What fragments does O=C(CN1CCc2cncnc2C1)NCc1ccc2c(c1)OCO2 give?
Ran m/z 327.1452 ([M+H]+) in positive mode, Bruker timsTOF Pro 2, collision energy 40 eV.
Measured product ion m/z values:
77.0400|0.03[C6H5+] 79.0554|0.07[C6H7+] 92.0490|0.03[C6H6N+] 105.0354|0.03[C7H5O+] 133.0616|0.02 135.0445|1.00[C8H7O2+] 148.0872|0.29[C8H10N3+] 148.0939|0.05
